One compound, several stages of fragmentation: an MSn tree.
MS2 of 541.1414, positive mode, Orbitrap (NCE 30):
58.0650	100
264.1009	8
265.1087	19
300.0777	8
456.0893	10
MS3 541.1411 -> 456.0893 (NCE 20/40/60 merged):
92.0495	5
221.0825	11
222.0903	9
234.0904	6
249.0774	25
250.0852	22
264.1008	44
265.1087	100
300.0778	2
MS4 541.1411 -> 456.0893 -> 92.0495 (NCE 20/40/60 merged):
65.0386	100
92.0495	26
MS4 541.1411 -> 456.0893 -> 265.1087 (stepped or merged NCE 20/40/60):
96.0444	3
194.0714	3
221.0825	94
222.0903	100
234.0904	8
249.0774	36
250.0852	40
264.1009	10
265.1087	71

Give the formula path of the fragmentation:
C25H26ClN6O4S+ -(C4H7NO)-> C21H19ClN5O3S+ -(C15H13ClN4O3S)-> C6H6N+
C25H26ClN6O4S+ -(C4H7NO)-> C21H19ClN5O3S+ -(C6H6ClNO2S)-> C15H13N4O+
Precursor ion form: [M+H]+. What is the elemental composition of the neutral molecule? C25H25ClN6O4S. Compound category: Organic acids and derivatives > Carboxylic acids and derivatives > Amino acids, peptides, and analogues. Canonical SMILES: COc1ccc(Cl)c(Nc2nc3ccccc3nc2NS(=O)(=O)c2cccc(NC(=O)C(C)(C)N)c2)c1. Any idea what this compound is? Pilaralisib.
